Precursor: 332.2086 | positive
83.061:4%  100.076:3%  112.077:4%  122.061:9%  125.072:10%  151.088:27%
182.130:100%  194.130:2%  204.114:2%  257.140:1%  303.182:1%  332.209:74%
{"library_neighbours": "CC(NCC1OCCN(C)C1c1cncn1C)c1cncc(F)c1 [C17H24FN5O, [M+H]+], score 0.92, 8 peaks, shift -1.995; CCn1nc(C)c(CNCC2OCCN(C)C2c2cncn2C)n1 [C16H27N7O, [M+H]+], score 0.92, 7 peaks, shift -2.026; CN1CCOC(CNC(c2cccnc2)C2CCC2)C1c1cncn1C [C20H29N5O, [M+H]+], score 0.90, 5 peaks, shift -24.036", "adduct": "[M+H]+", "formula": "C17H25N5O2", "smiles": "COc1ccc(CNCC2OCCN(C)C2c2cncn2C)cn1", "instrument": "Bruker timsTOF Pro 2", "collision_energy": "20 eV", "ccs": "171.6"}
